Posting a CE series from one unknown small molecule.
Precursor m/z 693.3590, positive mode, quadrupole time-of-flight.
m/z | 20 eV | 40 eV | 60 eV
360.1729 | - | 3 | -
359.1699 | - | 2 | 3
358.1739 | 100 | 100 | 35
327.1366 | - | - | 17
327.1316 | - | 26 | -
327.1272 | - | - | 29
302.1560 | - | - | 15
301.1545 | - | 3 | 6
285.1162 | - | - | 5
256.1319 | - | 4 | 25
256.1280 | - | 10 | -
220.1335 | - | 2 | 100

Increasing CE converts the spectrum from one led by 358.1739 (C17H25N3NaO4+) to one led by 220.1335 (C13H18NO2+).
ADDUCT: [2M+Na]+
FORMULA: C17H25N3O4
SMILES: CNC(=O)NC(=O)CCN1CCc2cc(OC)c(OC)cc2CC1
